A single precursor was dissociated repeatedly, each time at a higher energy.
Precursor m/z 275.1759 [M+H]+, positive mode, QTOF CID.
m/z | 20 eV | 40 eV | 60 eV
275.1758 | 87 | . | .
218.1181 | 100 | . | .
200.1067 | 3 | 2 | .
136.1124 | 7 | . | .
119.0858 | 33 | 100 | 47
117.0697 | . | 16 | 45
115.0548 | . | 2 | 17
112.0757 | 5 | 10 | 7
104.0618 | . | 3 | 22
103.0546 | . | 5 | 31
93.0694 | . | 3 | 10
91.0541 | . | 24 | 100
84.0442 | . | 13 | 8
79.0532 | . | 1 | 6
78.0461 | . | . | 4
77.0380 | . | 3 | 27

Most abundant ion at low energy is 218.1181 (C13H16NO2+); at high energy it is 91.0541 (C7H7+).
Fragments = 218.1181 C13H16NO2+, 119.0858 C9H11+, 117.0697 C9H9+, 115.0548 C9H7+, 104.0618 C8H8+, 103.0546 C8H7+, 93.0694 C7H9+, 91.0541 C7H7+
Formula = C16H22N2O2
Smiles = CCN1CC(C(=O)NCCc2cccc(C)c2)CC1=O
